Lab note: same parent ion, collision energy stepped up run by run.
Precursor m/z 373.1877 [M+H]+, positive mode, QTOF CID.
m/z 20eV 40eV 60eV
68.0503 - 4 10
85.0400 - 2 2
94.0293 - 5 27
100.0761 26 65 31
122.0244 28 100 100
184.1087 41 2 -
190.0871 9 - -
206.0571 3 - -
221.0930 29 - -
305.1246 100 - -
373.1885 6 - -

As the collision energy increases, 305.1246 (C14H17N4O4+) gives way to 122.0244 (C6H4NO2+) as the dominant ion.
Which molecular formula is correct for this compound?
C19H24N4O4
Proposed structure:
O(c1ccc(C(=O)N2CC(OC)CC2c2nnc(C)o2)cn1)C1CCCC1
